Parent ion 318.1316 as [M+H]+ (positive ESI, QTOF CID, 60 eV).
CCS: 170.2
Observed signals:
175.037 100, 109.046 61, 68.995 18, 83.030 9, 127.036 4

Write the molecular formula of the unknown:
C15H18F3NO3
SMILES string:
CN(Cc1ccc(OC(F)(F)F)cc1)C(=O)C1CCOCC1
